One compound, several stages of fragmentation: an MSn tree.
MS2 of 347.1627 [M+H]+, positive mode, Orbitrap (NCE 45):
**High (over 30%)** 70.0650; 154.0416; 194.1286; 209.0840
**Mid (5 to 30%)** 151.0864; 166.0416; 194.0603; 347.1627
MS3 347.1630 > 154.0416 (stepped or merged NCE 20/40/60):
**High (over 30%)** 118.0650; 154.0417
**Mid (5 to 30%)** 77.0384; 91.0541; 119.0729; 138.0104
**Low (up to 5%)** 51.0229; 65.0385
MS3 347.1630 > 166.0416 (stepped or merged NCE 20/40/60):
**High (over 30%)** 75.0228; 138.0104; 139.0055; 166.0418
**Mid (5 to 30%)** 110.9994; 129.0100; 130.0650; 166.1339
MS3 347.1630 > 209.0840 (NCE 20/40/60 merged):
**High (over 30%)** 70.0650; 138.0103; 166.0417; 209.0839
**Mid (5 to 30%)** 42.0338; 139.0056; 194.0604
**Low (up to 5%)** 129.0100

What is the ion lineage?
C18H24ClN4O+ -(C10H15N3O)-> C8H9ClN+
C18H24ClN4O+ -(C9H15N3O)-> C9H9ClN+
C18H24ClN4O+ -(C7H10N2O)-> C11H14ClN2+
What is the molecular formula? C18H23ClN4O
Structural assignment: CC(C)c1nc(=O)cc(CN2CCN(c3ccccc3Cl)CC2)[nH]1
